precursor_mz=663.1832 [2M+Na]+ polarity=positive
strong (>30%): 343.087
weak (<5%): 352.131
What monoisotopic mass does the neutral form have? 320.0972
Molecular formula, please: C16H14F2N2O3
MS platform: Bruker timsTOF Pro 2
CE: 20 eV
CCS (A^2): 243.5
